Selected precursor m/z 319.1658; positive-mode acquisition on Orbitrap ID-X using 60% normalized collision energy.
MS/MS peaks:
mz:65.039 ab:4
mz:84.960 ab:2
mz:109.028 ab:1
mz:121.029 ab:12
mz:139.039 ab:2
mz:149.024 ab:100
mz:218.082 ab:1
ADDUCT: [M+H]+
FORMULA: C17H22N2O4
GROUPS: amide, alcohol, tertiary amine, benzene ring, piperazine
SMILES: C1CN(CC(O)C2CC2)CCN1C(=O)c1ccc2c(c1)OCO2
